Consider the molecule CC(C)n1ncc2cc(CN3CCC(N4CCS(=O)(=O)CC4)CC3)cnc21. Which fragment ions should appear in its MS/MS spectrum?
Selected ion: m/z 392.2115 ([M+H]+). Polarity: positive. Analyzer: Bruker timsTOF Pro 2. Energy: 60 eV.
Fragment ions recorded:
78.0345/3 = C5H4N+
105.0452/7
132.0560/100 = C7H6N3+
174.1032/6 = C10H12N3+
CCS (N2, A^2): 195.4
